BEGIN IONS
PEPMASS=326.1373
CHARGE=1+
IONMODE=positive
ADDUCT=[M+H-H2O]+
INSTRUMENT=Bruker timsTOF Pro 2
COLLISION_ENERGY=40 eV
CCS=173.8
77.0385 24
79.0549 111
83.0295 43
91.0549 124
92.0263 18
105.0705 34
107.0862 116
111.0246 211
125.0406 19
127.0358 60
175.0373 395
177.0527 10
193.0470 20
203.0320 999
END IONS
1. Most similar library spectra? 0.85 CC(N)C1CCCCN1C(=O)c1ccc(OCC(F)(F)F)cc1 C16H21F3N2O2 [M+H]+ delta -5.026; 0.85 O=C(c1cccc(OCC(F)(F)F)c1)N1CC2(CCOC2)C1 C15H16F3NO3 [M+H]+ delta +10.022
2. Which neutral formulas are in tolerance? C14H22ClN5O3 (-1.5 ppm), C17H20F3NO3 (+3.1 ppm), C12H27ClN3O4P (-6.4 ppm), C9H22FN7O4S (-9.4 ppm), C23H18FNO (+9.8 ppm); 54 CHNOPSFCl formulas within 10 ppm
3. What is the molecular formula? C17H20F3NO3
4. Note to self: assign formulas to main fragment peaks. 203.0320 C9H6F3O2+, 175.0373 C8H6F3O+, 127.0358 C7H5F2+
5. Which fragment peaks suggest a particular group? 77.0385 = phenyl
6. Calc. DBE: 7
7. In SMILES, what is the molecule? O=C(NCC1(C2(O)CCC2)CC1)c1cccc(OCC(F)(F)F)c1
8. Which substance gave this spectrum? N-{[1-(1-hydroxycyclobutyl)cyclopropyl]methyl}-3-(2,2,2-trifluoroethoxy)benzamide
